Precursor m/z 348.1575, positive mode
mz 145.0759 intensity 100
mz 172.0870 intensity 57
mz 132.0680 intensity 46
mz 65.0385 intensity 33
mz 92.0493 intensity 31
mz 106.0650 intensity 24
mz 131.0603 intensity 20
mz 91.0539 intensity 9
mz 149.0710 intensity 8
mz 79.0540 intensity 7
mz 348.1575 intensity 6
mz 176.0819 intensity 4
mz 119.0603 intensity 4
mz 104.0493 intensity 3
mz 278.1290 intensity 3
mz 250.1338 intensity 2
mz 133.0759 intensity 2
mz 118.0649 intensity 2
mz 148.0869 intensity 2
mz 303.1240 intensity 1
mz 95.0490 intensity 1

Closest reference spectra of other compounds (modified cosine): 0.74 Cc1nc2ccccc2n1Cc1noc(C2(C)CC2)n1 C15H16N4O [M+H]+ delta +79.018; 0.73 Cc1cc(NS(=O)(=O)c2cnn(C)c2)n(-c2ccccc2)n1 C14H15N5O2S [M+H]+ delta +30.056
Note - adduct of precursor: [M+H]+
State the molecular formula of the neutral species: C18H17N7O
Characteristic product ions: 91.0539 = benzyl/tropylium
Classification: Benzene and substituted derivatives / Phenylacetamides
Propose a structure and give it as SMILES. O=C(NCCc1nc2ccccc2[nH]1)C(c1ccccc1)n1cnnn1
Which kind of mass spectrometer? Orbitrap ID-X, MSn scans merged into one pseudo-MS2
Collision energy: stepped or merged NCE 15/20/40/60
